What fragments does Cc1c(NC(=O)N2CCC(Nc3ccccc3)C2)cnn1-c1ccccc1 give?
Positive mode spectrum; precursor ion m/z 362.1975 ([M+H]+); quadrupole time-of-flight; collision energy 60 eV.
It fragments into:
# mz,RelativeIntensity,Ion
130.065,100,C9H8N+
145.076,80,C9H9N2+
200.082,75,C11H10N3O+
157.076,73,C10H9N2+
118.066,71,C8H8N+
172.087,40,C10H10N3+
77.039,31,C6H5+
CCS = 194.1
